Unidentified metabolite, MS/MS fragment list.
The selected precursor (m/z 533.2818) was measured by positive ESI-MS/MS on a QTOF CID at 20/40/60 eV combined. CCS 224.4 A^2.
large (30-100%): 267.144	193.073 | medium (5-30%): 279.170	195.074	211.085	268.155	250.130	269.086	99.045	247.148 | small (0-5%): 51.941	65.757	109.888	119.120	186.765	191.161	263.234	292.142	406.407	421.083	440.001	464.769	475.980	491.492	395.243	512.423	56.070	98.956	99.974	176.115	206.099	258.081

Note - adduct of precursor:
[2M+H]+
Enter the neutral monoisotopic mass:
266.1379
Write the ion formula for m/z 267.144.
C12H19N4O3+
Molecular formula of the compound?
C12H18N4O3
Does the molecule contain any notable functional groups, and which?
carboxylic acid; amide
Resolved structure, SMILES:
CC(C)(C)n1cnc(C(=O)NCC2(C(=O)O)CC2)n1
What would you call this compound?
1-{[(1-tert-butyl-1H-1,2,4-triazol-3-yl)formamido]methyl}cyclopropane-1-carboxylic acid
